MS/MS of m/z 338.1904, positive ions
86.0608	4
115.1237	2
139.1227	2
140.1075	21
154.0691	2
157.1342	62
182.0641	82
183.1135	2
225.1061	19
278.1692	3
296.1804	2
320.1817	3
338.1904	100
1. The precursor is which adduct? [M+H]+
2. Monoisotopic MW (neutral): 337.1824
3. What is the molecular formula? C17H27N3O2S
4. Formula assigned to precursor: C17H28N3O2S+
5. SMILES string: CC(=O)N1CCN(C(=O)Cc2nc(C(C)C)c(C)s2)C(C)(C)C1
6. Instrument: Bruker timsTOF Pro 2
7. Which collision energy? 20 eV
8. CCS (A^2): 186.0
